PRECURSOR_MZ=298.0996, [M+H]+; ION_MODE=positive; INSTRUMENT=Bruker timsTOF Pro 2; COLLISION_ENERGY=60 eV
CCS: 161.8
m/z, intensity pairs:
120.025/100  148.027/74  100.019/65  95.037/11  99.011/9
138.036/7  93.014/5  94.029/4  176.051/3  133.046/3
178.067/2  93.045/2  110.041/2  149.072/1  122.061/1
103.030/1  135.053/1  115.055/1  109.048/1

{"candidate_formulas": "C16H12FN3O2 (+3.3 ppm), C10H14F3N3O4 (-4.4 ppm), C8H16FN5O4S (+5.5 ppm), C13H16FN3O2S (-8.1 ppm), C9H9F2N9O (+8.5 ppm); 36 CHNOPSFCl formulas within 10 ppm", "formula": "C16H12FN3O2", "fragments": "148.027 C7H4N2O2+; 120.025 C7H3FN+; 100.019 C7H2N+", "smiles": "CC1CN(C(=O)c2cccc(F)c2C#N)c2cccnc2O1"}
